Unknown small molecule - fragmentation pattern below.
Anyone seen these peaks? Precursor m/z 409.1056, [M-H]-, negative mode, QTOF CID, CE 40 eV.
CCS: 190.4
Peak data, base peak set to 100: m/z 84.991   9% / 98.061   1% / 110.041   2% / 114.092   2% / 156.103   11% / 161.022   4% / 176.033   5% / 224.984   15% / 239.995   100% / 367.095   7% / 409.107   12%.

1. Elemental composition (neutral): C16H21F3N2O5S
2. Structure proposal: CC1CN(C(=O)CCNS(=O)(=O)c2ccc(OC(F)(F)F)cc2)CC(C)O1
